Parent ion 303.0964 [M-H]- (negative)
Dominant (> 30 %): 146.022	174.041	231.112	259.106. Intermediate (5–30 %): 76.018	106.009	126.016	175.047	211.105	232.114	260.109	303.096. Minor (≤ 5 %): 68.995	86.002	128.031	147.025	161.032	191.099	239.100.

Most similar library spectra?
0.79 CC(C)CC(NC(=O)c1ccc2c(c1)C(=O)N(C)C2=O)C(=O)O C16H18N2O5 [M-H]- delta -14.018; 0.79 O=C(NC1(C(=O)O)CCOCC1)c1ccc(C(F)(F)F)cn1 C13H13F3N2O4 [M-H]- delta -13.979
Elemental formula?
C13H15F3N2O3
Enter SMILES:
FC(F)(F)c1ccc(C(=O)NC(C(=O)O)C(C)CC)nc1
Instrument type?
Bruker timsTOF Pro 2
CE:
20/40/60 eV combined
Collision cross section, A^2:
182.4
